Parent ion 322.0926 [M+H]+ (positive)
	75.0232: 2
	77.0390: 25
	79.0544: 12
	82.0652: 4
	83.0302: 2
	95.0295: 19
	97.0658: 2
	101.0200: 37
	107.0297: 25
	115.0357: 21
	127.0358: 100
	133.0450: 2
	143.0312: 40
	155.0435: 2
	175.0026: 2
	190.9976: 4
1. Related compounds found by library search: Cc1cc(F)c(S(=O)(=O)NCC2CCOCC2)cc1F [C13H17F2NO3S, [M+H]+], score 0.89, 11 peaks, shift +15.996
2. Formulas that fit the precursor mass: C11H12ClN9O (0.0 ppm), C16H19NO2S2 (-1.2 ppm), C13H17F2NO4S (+2.1 ppm), C17H9F2N5 (+8.5 ppm); 64 CHNOPSFCl formulas within 10 ppm
3. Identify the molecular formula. C13H17F2NO4S
4. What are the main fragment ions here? 190.9976 C7H5F2O2S+; 127.0358 C7H5F2+; 115.0357 C6H5F2+; 107.0297 C7H4F+; 95.0295 C6H4F+; 82.0652 C5H8N+; 79.0544 C6H7+; 77.0390 C6H5+
5. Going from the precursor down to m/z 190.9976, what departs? C6H13NO2
6. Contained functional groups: alcohol; sulfonamide; benzene ring; aryl fluoride
7. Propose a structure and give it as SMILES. Cc1cc(F)c(S(=O)(=O)NCC2CCC(CO)O2)c(F)c1
8. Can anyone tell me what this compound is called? 2,6-difluoro-N-{[(2R,5S)-5-(hydroxymethyl)oxolan-2-yl]methyl}-4-methylbenzene-1-sulfonamide
9. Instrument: Bruker timsTOF Pro 2
10. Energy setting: 60 eV
11. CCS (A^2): 174.6
